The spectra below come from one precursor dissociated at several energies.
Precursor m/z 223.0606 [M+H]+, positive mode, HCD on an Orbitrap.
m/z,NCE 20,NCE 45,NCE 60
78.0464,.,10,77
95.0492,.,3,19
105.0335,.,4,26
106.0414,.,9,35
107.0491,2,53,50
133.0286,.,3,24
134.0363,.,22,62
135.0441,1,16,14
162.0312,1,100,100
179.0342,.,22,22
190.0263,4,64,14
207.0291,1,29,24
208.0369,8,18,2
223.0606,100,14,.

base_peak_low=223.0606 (C11H11O5+); base_peak_high=162.0312 (C9H6O3+)
{"fragments": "208.0369 C10H8O5+, 207.0291 C10H7O5+, 190.0263 C10H6O4+, 179.0342 C9H7O4+, 162.0312 C9H6O3+, 135.0441 C8H7O2+, 134.0363 C8H6O2+, 133.0286 C8H5O2+", "formula": "C11H10O5", "smiles": "O(C)c1c(O)c(OC)cc2ccc(=O)oc12", "name": "Isofraxidin", "reported_from": "Eleutherococcus senticosus, Artemisia minor and 26 more"}
